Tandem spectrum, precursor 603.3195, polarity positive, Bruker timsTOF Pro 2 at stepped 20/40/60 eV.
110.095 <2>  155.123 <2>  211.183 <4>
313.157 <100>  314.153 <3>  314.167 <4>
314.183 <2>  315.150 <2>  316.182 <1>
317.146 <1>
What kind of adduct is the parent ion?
[2M+Na]+
Neutral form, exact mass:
290.1664
Molecular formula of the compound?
C13H26N2O3S
Identify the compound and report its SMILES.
CN(CC(=O)NC(C)(C)C)C1CCCC1S(C)(=O)=O
